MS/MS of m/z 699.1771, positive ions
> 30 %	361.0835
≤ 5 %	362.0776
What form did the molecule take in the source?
[2M+Na]+
Monoisotopic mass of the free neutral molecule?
338.0936
What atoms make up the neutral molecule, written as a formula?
C15H18N2O5S
Which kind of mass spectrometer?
Bruker timsTOF Pro 2
Energy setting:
60 eV
Collision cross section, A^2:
226.1
